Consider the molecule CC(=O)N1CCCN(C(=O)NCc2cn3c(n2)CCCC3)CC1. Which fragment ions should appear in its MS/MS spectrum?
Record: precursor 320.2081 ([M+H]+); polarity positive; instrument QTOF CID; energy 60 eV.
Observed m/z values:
# mz	Rel. Int. (%)	ion
94.054	5	C5H6N2+
107.061	6	C6H7N2+
108.082	4	C7H10N+
118.066	3	C8H8N+
120.069	7	C7H8N2+
135.092	100	C8H11N2+
